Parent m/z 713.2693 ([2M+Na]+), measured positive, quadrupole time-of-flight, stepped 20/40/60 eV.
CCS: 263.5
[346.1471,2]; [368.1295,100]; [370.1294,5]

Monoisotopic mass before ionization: 345.1399
Which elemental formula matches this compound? C19H23NO3S
Interpreted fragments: 368.1295 C19H23NNaO3S+
DBE: 9
